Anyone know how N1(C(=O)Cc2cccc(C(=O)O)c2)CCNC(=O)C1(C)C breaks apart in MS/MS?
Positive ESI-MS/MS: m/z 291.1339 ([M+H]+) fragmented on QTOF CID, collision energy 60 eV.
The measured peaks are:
msms <- data.frame(moz = c(135.0450, 89.0392, 160.0769, 77.0384, 107.0504, 79.0538, 132.0833, 91.0554),
  abundance = c(100, 25, 24, 20, 13, 12, 12, 11))
